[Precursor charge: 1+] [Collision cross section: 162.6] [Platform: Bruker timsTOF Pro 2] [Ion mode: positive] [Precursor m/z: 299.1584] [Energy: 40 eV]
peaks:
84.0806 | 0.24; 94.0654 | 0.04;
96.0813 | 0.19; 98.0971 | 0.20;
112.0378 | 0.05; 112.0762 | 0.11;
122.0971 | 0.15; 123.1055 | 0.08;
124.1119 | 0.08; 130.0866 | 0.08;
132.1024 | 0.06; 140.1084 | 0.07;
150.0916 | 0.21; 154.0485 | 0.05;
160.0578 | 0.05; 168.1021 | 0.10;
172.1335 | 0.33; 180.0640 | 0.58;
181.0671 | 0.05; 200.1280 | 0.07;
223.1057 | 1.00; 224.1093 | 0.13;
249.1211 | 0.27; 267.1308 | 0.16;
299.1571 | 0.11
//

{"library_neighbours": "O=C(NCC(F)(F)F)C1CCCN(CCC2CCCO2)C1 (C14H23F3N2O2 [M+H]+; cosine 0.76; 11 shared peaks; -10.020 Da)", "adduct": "[M+H]+", "neutral_mass": "298.1504", "formula": "C12H21F3N2O3", "diagnostic_ions": "84.0806 = tetrahydropyridinium (piperidine type)", "smiles": "COCC(O)CN1CCCC(C(=O)NCC(F)(F)F)C1"}
